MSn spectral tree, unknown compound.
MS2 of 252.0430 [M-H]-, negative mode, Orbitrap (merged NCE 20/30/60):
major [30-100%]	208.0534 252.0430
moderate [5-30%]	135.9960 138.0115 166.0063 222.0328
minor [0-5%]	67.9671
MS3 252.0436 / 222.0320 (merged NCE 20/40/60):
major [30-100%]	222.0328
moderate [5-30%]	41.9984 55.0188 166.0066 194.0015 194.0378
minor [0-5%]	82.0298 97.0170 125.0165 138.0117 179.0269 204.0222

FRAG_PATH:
C12H11ClNO3-, minus CH2O gives C11H9ClNO2-
Question: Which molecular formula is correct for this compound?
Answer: C12H12ClNO3
Question: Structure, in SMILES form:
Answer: O=C(O)C1CC(=O)N(Cc2ccc(Cl)cc2)C1
